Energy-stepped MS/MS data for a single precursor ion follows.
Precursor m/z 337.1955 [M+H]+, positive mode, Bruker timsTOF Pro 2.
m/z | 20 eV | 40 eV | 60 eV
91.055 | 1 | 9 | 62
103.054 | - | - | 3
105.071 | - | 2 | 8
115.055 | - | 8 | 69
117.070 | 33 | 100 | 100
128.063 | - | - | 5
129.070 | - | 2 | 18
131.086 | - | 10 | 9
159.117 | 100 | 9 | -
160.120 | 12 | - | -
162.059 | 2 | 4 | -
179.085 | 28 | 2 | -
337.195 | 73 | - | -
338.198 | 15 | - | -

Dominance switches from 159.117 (C12H15+) to 117.070 (C9H9+) across the collision energy range.
Main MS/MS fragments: 159.117 C12H15+, 129.070 C10H9+, 117.070 C9H9+, 115.055 C9H7+, 91.055 C7H7+
Deduce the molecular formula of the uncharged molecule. C18H28N2O2S
Resolved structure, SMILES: CC1(C)C(NCC2CCN(S(C)(=O)=O)C2)CC1c1ccccc1
